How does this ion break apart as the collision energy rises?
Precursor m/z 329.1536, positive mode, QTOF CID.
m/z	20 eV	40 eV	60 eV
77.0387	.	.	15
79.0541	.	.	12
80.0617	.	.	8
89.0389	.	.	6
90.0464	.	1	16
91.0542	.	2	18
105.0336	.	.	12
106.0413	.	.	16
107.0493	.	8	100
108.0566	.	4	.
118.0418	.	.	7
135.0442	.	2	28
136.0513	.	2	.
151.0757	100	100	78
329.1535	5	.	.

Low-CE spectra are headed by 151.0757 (C9H11O2+); high-CE spectra are headed by 107.0493 (C7H7O+).
What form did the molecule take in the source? [M+H]+. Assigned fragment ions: 151.0757 C9H11O2+; 135.0442 C8H7O2+; 107.0493 C7H7O+; 106.0413 C7H6O+; 105.0336 C7H5O+; 91.0542 C7H7+; 90.0464 C7H6+; 79.0541 C6H7+. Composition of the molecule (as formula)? C15H24N2O4S. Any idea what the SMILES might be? CNS(=O)(=O)C1CCCN(Cc2ccc(OC)c(OC)c2)C1.
